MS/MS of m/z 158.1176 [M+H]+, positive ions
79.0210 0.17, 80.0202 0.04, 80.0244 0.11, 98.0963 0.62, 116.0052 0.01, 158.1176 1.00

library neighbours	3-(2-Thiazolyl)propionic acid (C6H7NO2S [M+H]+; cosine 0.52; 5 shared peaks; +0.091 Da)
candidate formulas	C8H15NO2 (+0.3 ppm)
formula	C8H15NO2
precursor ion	C8H16NO2+
neutral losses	C2H4O2 (acetic acid) to 98.0963
smiles	CN1CCCCC1CC(=O)O
instrument	Orbitrap ID-X
collision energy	20% (normalized)
